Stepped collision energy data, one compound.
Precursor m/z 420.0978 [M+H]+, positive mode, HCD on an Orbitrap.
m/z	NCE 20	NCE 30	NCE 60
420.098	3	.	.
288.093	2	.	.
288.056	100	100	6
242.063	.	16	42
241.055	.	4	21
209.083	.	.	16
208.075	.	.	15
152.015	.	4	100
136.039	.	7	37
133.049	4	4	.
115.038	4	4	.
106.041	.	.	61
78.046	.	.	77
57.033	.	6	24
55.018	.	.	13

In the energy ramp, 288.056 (C12H10N5O2S+) starts as the base peak and 152.015 (C5H4N4S+) ends as it.
List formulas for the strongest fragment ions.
288.056 C12H10N5O2S+, 241.055 C12H9N4S+, 152.015 C5H4N4S+, 136.039 C7H6NO2+, 106.041 C7H6O+, 78.046 C6H6+, 57.033 C3H5O+, 55.018 C3H3O+
Give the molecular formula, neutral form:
C17H17N5O6S
Which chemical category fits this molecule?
Nucleosides, nucleotides, and analogues > Purine nucleosides
Resolved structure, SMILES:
O=[N+]([O-])c1ccc(CSc2ncnc3c2ncn3C2OC(CO)C(O)C2O)cc1
